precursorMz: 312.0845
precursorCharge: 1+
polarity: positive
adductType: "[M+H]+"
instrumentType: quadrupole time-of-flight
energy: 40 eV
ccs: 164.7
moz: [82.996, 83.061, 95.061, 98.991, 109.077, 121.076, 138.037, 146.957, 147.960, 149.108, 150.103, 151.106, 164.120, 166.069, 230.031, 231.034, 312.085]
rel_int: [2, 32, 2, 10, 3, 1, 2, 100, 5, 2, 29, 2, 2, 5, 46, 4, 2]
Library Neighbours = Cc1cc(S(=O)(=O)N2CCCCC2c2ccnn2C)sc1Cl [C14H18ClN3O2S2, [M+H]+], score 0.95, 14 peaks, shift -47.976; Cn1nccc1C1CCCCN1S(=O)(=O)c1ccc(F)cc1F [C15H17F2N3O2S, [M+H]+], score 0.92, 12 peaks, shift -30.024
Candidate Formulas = C8H18ClF3N3O2P (-1.6 ppm), C12H22ClNO2S2 (-2.7 ppm), C13H17N3O2S2 (+3.2 ppm), C13H11F6NO (+8.8 ppm); 60 CHNOPSFCl formulas within 10 ppm
Formula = C13H17N3O2S2
Precursor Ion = C13H18N3O2S2+
Fragments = 230.031 C9H12NO2S2+, 146.957 C4H3O2S2+, 83.061 C4H7N2+
Smiles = Cn1nccc1C1CCCCN1S(=O)(=O)c1cccs1
